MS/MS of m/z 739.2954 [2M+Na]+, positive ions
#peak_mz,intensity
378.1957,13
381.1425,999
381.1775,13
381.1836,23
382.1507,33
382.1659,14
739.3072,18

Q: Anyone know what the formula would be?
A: C19H22N2O5
Q: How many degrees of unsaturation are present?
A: 10
Q: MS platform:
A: Bruker timsTOF Pro 2
Q: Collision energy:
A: 20 eV
Q: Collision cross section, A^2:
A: 266.7
